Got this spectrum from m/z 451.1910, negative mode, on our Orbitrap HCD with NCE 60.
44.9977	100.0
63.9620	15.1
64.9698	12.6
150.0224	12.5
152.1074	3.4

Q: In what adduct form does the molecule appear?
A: [M+HCOO]-
Q: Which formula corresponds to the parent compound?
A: C21H30N2O4S
Q: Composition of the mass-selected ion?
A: C22H31N2O6S-
Q: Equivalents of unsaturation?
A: 8
Q: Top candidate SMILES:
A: O=C(CC1CC2CCC1C2)NCc1ccccc1CS(=O)(=O)N1CCOCC1
